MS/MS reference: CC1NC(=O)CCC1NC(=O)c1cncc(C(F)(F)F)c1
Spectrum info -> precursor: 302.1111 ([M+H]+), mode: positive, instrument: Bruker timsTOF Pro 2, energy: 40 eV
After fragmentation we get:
**abundant, above 30% of base peak** 174.0162 146.0215
**less abundant, 5-30%** 126.0153
**low abundance, below 5%** 191.0430 112.0760 70.0658 95.0493 85.0652 164.0317
Collision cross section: 172.9
